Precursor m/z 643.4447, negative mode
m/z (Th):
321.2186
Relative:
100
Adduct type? [2M-H]-
Proposed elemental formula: C18H30N2O3
Which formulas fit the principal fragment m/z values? 321.2186 C18H29N2O3-
Hydrogen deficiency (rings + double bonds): 5
Which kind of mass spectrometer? Bruker timsTOF Pro 2
Which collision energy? 40 eV
CCS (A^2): 254.2
